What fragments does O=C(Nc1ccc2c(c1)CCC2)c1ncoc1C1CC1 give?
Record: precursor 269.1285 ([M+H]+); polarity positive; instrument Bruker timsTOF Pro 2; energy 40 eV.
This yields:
strong (>30%): 80.050 [C5H6N+] 108.045 [C6H6NO+] 136.040 [C7H6NO2+]
medium (5-30%): 69.034 78.035 [C5H4N+] 94.029 [C5H4NO+]
weak (<5%): 81.034 115.055 [C9H7+] 132.081 [C9H10N+] 160.077 [C10H10NO+]
Ion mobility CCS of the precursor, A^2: 166.5
